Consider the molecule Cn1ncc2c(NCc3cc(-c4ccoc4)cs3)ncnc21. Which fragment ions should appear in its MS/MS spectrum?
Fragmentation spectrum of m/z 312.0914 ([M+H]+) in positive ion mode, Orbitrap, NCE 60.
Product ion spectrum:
91.0539(18) / 134.0183(35) / 135.0261(100) / 162.0774(4) / 163.0212(87)
